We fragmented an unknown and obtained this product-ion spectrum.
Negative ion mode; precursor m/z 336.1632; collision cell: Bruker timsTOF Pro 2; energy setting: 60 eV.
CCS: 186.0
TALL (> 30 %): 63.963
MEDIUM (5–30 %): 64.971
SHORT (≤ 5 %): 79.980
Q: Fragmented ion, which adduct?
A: [M-H]-
Q: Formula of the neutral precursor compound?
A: C18H27NO3S
Q: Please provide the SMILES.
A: O=S(=O)(CC1CCOCC1)NC1CCCC1Cc1ccccc1
